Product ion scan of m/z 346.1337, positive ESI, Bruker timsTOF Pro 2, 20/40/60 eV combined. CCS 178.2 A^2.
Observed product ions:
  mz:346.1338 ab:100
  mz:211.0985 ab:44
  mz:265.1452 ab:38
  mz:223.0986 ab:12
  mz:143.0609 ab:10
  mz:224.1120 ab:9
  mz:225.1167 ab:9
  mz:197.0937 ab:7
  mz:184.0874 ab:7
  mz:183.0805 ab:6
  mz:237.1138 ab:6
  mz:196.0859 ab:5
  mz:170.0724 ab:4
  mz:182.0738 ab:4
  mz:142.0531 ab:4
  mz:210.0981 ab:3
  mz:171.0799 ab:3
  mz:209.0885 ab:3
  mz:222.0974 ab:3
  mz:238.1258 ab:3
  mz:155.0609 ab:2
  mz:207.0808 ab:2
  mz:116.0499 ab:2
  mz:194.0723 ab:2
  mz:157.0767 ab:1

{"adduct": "[M+H]+", "formula": "C16H19N5O2S", "smiles": "Cc1cc2nc(N3CCC(S(N)(=O)=O)CC3)c3ccccc3n2n1"}
